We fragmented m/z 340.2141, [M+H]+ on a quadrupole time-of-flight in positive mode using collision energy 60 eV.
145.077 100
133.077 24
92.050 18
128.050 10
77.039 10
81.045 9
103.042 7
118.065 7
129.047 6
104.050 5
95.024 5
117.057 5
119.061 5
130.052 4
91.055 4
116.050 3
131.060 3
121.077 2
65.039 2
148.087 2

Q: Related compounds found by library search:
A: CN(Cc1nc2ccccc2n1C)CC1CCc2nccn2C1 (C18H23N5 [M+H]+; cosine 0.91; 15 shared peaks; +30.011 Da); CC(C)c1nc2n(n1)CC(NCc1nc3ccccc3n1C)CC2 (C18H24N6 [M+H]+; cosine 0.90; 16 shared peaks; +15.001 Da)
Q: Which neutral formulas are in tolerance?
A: C19H25N5O (+2.7 ppm), C15H30FNO6 (+3.3 ppm), C13H27F2N5O3 (-4.0 ppm), C18H29NO5 (+6.6 ppm), C16H35ClNO2P (-7.6 ppm); 21 CHNOPSFCl formulas within 10 ppm
Q: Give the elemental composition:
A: C19H25N5O
Q: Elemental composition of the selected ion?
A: C19H26N5O+
Q: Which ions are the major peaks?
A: 145.077 C9H9N2+; 133.077 C8H9N2+; 128.050 C9H6N+; 92.050 C6H6N+; 77.039 C6H5+
Q: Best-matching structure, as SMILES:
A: CC(C)n1nccc1C1OCCC1NCc1nc2ccccc2n1C
